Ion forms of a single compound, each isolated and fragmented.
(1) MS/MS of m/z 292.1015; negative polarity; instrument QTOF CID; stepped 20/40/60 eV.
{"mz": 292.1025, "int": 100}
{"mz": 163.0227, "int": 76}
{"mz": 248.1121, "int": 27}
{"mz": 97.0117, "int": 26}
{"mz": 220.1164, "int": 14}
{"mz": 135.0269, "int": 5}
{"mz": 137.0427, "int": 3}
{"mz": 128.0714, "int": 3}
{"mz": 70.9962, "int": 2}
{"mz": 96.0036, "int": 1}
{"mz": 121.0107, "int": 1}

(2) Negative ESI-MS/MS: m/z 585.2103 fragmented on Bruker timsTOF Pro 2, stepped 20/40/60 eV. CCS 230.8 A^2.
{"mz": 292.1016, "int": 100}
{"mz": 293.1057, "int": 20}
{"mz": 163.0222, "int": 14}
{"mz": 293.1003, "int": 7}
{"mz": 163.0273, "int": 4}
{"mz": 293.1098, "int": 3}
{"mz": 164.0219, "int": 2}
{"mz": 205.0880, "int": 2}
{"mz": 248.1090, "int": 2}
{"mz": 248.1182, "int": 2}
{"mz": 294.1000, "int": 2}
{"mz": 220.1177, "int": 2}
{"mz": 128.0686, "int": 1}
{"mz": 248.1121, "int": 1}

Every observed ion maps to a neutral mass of 293.1088 from 292.1015 as [M-H]-, 293.1088 from 585.2103 as [2M-H]-.
1. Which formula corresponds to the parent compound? C15H19NO3S
2. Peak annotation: from the [2M-H]- precursor, 292.1016 C15H18NO3S-; 163.0222 C9H7OS-
3. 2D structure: Cc1ccsc1C1CC1C(=O)N1CCCCC1C(=O)O
